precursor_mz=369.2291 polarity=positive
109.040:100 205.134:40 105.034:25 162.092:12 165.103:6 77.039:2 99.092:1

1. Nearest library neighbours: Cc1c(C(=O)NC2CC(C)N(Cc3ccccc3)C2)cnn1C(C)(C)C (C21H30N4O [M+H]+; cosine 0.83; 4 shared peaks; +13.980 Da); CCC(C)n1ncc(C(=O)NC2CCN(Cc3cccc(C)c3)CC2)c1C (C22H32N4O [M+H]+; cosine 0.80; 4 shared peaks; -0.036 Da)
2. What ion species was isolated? [M+H]+
3. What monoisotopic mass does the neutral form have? 368.2212
4. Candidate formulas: C21H28N4O2 (+1.6 ppm), C18H32ClF3N2 (+3.3 ppm), C18H34F2O3S (+5.8 ppm), C18H38ClO3P (-7.8 ppm), C19H38Cl2O2 (-8.3 ppm); 41 CHNOPSFCl formulas within 10 ppm
5. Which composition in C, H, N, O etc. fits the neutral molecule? C21H28N4O2
6. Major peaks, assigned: 205.134 C12H17N2O+; 165.103 C9H13N2O+; 162.092 C10H12NO+; 109.040 C5H5N2O+; 105.034 C7H5O+
7. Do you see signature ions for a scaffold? 105.034 = benzoyl; 77.039 = phenyl
8. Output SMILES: Cc1nn(C(C)(C)C)cc1C(=O)N1CCCN(C(=O)c2ccccc2)CC1
9. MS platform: Bruker timsTOF Pro 2
10. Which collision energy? 40 eV
11. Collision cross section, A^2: 192.0
